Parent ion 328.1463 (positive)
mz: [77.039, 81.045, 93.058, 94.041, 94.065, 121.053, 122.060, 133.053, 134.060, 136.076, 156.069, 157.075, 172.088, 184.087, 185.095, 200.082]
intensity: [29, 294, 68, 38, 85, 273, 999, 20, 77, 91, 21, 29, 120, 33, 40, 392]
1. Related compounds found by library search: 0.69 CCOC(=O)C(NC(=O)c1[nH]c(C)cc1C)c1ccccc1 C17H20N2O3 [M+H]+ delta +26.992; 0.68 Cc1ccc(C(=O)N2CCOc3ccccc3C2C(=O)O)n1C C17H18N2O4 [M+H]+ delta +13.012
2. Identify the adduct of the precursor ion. [M+H]+
3. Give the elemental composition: C18H18FN3O2
4. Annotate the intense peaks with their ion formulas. 200.082 C11H10N3O+; 136.076 C8H10NO+; 134.060 C8H8NO+; 122.060 C7H8NO+; 121.053 C7H7NO+; 94.065 C6H8N+; 93.058 C6H7N+; 81.045 C4H5N2+
5. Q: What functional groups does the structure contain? methoxy; aniline nitrogen; benzene ring; imidazole; aryl fluoride
6. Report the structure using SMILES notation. COc1ccc(COc2cccc(F)c2)cc1NCc1ncc[nH]1
7. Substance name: 5-[(3-fluorophenoxy)methyl]-N-[(1H-imidazol-2-yl)methyl]-2-methoxyaniline
8. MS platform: Bruker timsTOF Pro 2
9. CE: 60 eV
10. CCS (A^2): 171.7
